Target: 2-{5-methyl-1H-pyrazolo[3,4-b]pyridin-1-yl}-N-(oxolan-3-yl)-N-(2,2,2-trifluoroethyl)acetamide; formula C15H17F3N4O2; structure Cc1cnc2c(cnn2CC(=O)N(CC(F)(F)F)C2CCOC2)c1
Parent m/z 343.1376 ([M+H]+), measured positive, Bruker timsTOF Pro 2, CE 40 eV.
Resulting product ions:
92.0496 (41), 110.0215 (26), 117.0574 (22), 118.0652 (41), 119.0611 (59), 146.0717 (999), 152.0686 (50)
